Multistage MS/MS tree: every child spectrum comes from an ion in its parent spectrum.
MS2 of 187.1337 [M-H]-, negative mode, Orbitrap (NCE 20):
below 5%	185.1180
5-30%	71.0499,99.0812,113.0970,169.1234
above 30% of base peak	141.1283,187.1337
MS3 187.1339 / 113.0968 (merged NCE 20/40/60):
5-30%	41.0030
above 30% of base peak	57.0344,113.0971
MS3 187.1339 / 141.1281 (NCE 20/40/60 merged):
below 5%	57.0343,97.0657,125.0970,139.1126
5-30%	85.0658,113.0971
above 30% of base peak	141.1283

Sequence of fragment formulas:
C10H19O3-, minus C3H6O2 gives C7H13O-
C10H19O3-, minus CH2O2 gives C9H17O-
formula	C10H20O3
name	5-hydroxydecanoic acid
smiles	CCCCCC(O)CCCC(=O)O
